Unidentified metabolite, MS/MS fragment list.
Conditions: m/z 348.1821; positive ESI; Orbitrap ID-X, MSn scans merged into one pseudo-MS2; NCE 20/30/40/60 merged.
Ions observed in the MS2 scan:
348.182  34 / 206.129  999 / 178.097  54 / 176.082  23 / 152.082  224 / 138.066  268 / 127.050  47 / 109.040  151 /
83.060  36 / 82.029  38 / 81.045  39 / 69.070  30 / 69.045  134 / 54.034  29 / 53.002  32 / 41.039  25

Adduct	[M+H]+
Neutral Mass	347.1758
Precursor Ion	C17H23FN5O2+
Fragments	206.129 C11H16N3O+, 178.097 C9H12N3O+, 152.082 C7H10N3O+, 138.066 C6H8N3O+, 109.040 C5H5N2O+, 83.060 C4H7N2+, 81.045 C4H5N2+, 69.045 C3H5N2+
Formula	C17H22FN5O2
Rdbe	9
Groups	methoxy; piperidine; pyrimidine; aryl fluoride
Smiles	CCc1ncnc(OCC2CCN(c3nccc(OC)n3)CC2)c1F
